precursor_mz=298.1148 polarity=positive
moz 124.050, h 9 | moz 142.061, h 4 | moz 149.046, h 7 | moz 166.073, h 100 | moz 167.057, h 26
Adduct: [M]+
Formula: C11H16N5O5+
Fragments: 166.073 C6H8N5O+, 149.046 C6H5N4O+
Neutral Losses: C5H8O4 (an anhydropentose) to 166.073
Class: Nucleosides, nucleotides, and analogues > Purine nucleosides
Groups: alcohol, imidazole, pyrimidine
Smiles: O=c1nc(N)[nH]c2c1n(C)c[n+]2C1OC(CO)C(O)C1O
Instrument: Orbitrap ID-X
Collision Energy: NCE 15/20/60 merged
